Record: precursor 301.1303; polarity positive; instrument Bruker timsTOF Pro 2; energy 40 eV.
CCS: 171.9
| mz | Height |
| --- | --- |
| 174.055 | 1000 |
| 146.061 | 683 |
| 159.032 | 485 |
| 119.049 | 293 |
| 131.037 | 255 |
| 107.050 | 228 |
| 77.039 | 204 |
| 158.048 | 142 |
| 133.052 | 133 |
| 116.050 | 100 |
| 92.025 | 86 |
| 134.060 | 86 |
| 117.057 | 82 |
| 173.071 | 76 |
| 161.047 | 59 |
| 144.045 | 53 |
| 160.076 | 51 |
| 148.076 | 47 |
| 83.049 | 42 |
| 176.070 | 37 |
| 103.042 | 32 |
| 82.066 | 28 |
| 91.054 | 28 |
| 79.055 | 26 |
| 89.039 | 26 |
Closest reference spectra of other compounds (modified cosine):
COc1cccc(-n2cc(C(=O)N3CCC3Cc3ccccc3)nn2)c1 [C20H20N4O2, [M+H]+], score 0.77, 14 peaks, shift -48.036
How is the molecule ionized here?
[M+H]+
Formula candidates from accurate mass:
C15H16N4O3 (+2.6 ppm), C15H16F4N2 (-6.5 ppm), C12H20N4O3S (-8.6 ppm); 37 CHNOPSFCl formulas within 10 ppm
Write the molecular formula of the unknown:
C15H16N4O3
The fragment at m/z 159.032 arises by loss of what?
C8H14O2
Annotated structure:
COc1cccc(-n2cc(C(=O)N3C4COCC3C4)nn2)c1
Putative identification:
6-[1-(3-methoxyphenyl)-1H-1,2,3-triazole-4-carbonyl]-3-oxa-6-azabicyclo[3.1.1]heptane
